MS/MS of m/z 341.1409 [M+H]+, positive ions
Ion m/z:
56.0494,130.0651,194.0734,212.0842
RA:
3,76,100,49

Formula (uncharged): C20H21ClN2O. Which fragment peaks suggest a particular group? 130.0651 = indolylmethyl (quinolinium). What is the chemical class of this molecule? Phenylpiperidines. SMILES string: OC1(c2ccc(Cl)cc2)CCN(Cc2c[nH]c3ccccc23)CC1. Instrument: Orbitrap ID-X. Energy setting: NCE 20.
